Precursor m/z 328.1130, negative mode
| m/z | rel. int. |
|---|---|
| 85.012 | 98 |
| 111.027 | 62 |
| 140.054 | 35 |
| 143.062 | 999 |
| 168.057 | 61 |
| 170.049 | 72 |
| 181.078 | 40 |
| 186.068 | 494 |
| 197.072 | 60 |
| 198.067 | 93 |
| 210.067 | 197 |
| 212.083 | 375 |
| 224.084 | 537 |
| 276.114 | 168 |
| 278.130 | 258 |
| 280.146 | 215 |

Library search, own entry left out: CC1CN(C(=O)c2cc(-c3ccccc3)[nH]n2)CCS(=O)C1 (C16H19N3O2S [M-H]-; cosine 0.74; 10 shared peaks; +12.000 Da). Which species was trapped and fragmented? [M-H]-. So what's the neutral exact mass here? 329.1198. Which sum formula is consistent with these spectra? C17H19N3O2S. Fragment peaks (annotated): 280.146 C17H18N3O-; 278.130 C17H16N3O-; 224.084 C13H10N3O-; 212.083 C12H10N3O-; 210.067 C12H8N3O-; 186.068 C10H8N3O-; 143.062 C9H7N2-; 85.012 C4H5S-. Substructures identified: amide; benzene ring; pyrazole. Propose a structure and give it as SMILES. O=C(c1cc(-c2ccccc2)[nH]n1)N1CCC2CCC(C1)S2=O. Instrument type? Bruker timsTOF Pro 2. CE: 40 eV. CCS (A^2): 181.3.
